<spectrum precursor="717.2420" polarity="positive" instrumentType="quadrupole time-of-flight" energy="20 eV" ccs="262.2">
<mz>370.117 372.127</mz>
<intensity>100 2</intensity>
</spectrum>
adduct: [2M+Na]+
formula: C20H17N3O3
